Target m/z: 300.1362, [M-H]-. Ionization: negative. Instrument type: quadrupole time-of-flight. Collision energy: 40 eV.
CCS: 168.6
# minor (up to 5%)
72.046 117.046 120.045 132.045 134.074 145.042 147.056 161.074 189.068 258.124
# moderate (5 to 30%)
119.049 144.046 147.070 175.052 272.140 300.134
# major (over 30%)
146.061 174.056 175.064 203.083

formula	C16H19N3O3
groups	lactam; secondary amine; benzene ring
name	6-(1-{[(4,5-dimethyl-1,3-oxazol-2-yl)methyl]amino}ethyl)-3,4-dihydro-2H-1,4-benzoxazin-3-one
smiles	Cc1nc(CNC(C)c2ccc3c(c2)NC(=O)CO3)oc1C
